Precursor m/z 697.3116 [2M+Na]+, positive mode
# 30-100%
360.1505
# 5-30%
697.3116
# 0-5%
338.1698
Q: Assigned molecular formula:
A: C17H21F2N3O2
Q: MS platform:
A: Bruker timsTOF Pro 2
Q: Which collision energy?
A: stepped 20/40/60 eV
Q: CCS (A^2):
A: 246.7
